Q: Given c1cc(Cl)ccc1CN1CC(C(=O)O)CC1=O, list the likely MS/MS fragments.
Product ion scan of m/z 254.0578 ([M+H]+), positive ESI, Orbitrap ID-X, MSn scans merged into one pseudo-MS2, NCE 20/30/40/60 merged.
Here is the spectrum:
125.0151 100 C7H6Cl+
89.0385 27 C7H5+
98.9996 14
142.0496 13 C6H8NO3+
63.0228 11
90.0463 11 C7H6+
72.9839 8
254.0579 6 C12H13ClNO3+
65.0385 3
